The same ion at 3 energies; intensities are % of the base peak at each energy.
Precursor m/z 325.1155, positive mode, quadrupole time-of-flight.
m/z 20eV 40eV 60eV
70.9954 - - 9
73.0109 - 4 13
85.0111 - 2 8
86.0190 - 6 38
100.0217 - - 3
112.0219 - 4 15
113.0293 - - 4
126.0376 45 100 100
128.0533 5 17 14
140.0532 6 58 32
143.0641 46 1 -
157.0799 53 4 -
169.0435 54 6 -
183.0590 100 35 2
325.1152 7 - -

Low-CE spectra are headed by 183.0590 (C8H11N2OS+); high-CE spectra are headed by 126.0376 (C6H8NS+).
Adduct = [M+H]+
Fragments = 183.0590 C8H11N2OS+, 169.0435 C7H9N2OS+, 157.0799 C7H13N2S+, 143.0641 C6H11N2S+, 140.0532 C7H10NS+, 128.0533 C6H10NS+, 126.0376 C6H8NS+, 112.0219 C5H6NS+
Formula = C14H20N4OS2
Smiles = Cc1cnc(C(C)CNC(=O)NCc2nc(C)c(C)s2)s1
Name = 3-[(4,5-dimethyl-1,3-thiazol-2-yl)methyl]-1-[2-(5-methyl-1,3-thiazol-2-yl)propyl]urea
